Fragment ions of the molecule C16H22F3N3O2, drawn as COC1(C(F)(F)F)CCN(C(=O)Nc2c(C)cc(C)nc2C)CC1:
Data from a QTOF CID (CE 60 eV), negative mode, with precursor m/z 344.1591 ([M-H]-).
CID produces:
(90.035, 16) (110.042, 100) (128.031, 6) (130.047, 17) (135.092, 10) (146.048, 58) (160.064, 14) (161.072, 72)
CCS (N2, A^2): 179.2
